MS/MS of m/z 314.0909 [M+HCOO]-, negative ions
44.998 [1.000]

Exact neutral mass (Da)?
269.0924
Which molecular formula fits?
C10H12FN5O3
Structure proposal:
C1(n2cnc3c(N)ncnc32)OC(CO)C(O)C1F
Which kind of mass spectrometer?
Orbitrap ID-X
Collision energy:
60% (normalized)
